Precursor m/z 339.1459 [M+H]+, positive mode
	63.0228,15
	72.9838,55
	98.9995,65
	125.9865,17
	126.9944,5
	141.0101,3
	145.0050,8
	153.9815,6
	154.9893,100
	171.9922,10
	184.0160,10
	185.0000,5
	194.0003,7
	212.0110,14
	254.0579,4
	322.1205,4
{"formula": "C17H23ClN2O3", "smiles": "CC(C)N(C(=O)COc1ccc(Cl)cc1C(N)=O)C1CCCC1", "instrument": "Orbitrap ID-X, MSn scans merged into one pseudo-MS2", "collision_energy": "NCE 20/30/40/60 merged"}
